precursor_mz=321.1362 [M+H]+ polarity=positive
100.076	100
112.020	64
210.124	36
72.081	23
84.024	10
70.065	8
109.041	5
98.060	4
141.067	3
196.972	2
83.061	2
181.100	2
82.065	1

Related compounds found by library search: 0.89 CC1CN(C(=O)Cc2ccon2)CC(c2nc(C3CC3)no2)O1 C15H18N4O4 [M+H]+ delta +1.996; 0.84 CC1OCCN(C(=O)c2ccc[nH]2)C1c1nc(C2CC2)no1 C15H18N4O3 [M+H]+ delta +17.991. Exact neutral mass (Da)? 320.1285. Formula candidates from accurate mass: C16H21N2O3P (-0.2 ppm), C15H17FN4O3 (+1.4 ppm), C11H16N10S (+2.8 ppm), C15H25FO2S2 (+2.9 ppm), C10H23F3N4S2 (-8.4 ppm); 51 CHNOPSFCl formulas within 10 ppm. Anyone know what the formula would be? C15H17FN4O3. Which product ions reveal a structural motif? 100.076 = methylene-morpholinium. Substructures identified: amide; morpholine; aryl fluoride. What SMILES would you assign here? CC1CN(C(=O)c2cc(F)c[nH]2)CC(c2nc(C3CC3)no2)O1. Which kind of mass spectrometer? Bruker timsTOF Pro 2. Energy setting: 40 eV. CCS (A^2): 172.0.
